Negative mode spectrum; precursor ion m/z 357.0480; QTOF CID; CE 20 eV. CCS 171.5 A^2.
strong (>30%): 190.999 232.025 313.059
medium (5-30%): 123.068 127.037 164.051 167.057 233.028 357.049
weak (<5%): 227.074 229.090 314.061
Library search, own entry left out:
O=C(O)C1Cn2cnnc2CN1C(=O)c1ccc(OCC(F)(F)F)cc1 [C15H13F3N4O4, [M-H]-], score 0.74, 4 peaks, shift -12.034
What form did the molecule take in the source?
[M-H]-
Candidate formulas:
C14H18Cl2F2O4 (+0.7 ppm), C13H12F2N4O4S (+1.5 ppm), C19H7F5N2 (+6.5 ppm), C15H19ClN2O2S2 (-6.6 ppm); 152 CHNOPSFCl formulas within 10 ppm
Give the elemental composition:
C13H12F2N4O4S
Compound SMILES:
O=C(O)C1Cn2cnnc2CN1S(=O)(=O)Cc1ccc(F)cc1F
